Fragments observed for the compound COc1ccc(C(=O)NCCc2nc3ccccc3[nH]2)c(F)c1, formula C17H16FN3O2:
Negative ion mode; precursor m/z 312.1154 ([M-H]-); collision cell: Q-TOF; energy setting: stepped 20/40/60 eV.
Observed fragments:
75.024 3 C6H3-
105.035 7 C7H5O-
110.017 2
125.040 3 C7H6FO-
130.054 17 C8H6N2-
131.062 68 C8H7N2-
143.061 10 C9H7N2-
186.067 53 C10H8N3O-
263.082 5 C16H11N2O2-
292.110 3 C17H14N3O2-
312.116 100 C17H15FN3O2-
CCS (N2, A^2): 176.2
